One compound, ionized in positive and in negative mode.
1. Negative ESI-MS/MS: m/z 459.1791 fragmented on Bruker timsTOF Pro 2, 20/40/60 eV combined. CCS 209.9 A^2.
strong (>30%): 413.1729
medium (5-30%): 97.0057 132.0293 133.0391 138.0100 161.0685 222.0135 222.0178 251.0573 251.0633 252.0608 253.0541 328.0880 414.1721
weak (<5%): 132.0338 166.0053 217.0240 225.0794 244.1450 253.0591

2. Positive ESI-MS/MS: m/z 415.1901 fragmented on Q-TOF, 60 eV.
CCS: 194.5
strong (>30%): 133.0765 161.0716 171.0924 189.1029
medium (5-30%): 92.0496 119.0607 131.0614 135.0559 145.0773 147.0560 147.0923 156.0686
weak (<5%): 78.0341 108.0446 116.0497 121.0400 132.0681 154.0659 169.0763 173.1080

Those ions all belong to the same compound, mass 414.1809 from 459.1791 as [M+HCOO]-, 414.1828 from 415.1901 as [M+H]+.
Formula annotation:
C22H27ClN4O2
Q: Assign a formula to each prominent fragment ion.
from the [M+HCOO]- precursor, 413.1729 C22H26ClN4O2-; 244.1450 C14H18N3O-; 166.0053 C8H5ClNO-; 138.0100 C7H5ClN-; 133.0391 C7H5N2O-
Chemical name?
N-[(4-chlorophenyl)methyl]-2-{N-ethyl-1-[2-(piperidin-1-yl)pyridin-3-yl]formamido}acetamide
Give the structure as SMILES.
CCN(CC(=O)NCc1ccc(Cl)cc1)C(=O)c1cccnc1N1CCCCC1
